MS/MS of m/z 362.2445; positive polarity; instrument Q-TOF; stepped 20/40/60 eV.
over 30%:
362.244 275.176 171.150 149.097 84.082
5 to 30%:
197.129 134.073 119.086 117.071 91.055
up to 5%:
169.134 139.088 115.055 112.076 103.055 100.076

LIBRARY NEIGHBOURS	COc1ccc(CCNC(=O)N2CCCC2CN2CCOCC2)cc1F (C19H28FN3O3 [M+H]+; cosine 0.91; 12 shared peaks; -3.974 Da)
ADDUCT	[M+H]+
NEUTRAL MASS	361.2365
FORMULA	C20H31N3O3
FRAGMENTS	275.176 C16H23N2O2+; 171.150 C9H19N2O+; 149.097 C10H13O+; 119.086 C9H11+; 84.082 C5H10N+
NEUTRAL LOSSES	C4H9NO (morpholine) to 275.176
GROUPS	methoxy, tertiary amine, urea, benzene ring, morpholine, pyrrolidine
SMILES	COc1ccc(C)cc1CCNC(=O)N1CCCC1CN1CCOCC1
NAME	N-[2-(2-methoxy-5-methylphenyl)ethyl]-2-[(morpholin-4-yl)methyl]pyrrolidine-1-carboxamide
